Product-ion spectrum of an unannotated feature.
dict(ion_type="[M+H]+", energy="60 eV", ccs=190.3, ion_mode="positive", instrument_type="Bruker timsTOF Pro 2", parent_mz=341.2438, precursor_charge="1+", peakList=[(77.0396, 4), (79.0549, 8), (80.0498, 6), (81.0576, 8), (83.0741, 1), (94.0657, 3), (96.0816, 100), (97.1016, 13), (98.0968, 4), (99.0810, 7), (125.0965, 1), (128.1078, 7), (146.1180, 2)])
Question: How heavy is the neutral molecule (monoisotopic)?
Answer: 340.2362
Question: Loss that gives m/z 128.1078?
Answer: C11H19NO3
Question: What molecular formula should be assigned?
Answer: C18H32N2O4
Question: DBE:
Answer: 4
Question: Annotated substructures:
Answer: amide, alcohol, methoxy, piperidine
Question: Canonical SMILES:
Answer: COCC1(O)CCN(C(=O)C(C)NC(=O)CC2CCCCC2)CC1
